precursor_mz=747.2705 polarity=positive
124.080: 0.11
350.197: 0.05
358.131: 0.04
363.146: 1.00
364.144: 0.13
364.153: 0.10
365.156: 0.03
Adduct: [2M+Na]+
From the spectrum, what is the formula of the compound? C17H19FN4O4
Which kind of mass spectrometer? Bruker timsTOF Pro 2
Which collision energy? 40 eV
Collision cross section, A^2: 246.8
